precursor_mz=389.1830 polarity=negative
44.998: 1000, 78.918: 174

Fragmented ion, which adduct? [M+HCOO]-
Mass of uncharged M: 344.1848
Formula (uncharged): C18H24N4O3
Rings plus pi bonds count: 9
In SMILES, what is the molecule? Cc1nc(-c2noc(C3CCC(NC(=O)C4CCCC4)CC3)n2)co1
Which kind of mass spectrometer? Orbitrap ID-X
Which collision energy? NCE 30
